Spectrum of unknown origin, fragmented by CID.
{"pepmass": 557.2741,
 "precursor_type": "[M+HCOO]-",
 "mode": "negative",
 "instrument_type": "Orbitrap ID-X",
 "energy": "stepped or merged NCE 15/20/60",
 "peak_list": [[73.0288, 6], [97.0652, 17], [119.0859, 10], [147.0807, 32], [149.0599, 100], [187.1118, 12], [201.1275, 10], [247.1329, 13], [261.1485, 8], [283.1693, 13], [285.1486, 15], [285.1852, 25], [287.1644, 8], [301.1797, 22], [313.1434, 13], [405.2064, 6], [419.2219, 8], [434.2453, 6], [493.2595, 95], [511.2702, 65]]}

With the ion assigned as [M+HCOO]-, the free molecule has mass 557.2741 - 44.9982 = 512.2759.
At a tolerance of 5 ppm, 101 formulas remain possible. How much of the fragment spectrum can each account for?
C29H43F3S2 +0.1 ppm, 87%
C26H42ClFN4OS +1.4 ppm, 85%
C25H42FN4O2PS +1.7 ppm, 87%
C28H39F3O5 +1.8 ppm, 87%
C30H40O7 -2.9 ppm, 100%
Highest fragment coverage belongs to C30H40O7, which deviates by -2.9 ppm and has RDBE 11.
Here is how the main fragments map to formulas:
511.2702 C30H39O7-, loss of formic acid from the adduct (CH2O2)
493.2595 C30H37O6-, loss of CH4O3
313.1434 C19H21O4-, loss of C12H20O5
301.1797 C19H25O3-, loss of C12H16O6
285.1852 C19H25O2-, loss of C12H16O7
285.1486 C18H21O3-, loss of C13H20O6
149.0599 C9H9O2-, loss of C22H32O7
147.0807 C10H11O-, loss of C21H30O8
97.0652 C6H9O-, loss of C25H32O8
State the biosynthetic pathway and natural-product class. Terpenoids; Triterpenoids
Identified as Ganoderenic Acid D (C30H40O7); SMILES: CC(=CC(=O)CC(C)C(=O)O)C1CC(=O)C2(C)C3=C(C(=O)CC12C)C1(C)CCC(=O)C(C)(C)C1CC3O
